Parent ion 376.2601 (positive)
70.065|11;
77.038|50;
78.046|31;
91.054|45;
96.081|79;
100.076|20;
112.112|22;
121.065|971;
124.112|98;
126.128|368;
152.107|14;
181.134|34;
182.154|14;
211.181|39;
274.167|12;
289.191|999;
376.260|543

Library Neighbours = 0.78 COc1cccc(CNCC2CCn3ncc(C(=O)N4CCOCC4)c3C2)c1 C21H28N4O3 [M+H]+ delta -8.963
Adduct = [M+H]+
Formula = C21H33N3O3
Fragments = 289.191 C17H25N2O2+; 126.128 C8H16N+; 121.065 C8H9O+
Neutral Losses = C4H9NO (morpholine) to 289.191
Smiles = c1cc(OC)ccc1CNC(=O)CN1CCC(CCN2CCOCC2)CC1
Instrument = Bruker timsTOF Pro 2
Collision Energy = stepped 20/40/60 eV
Ccs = 192.9
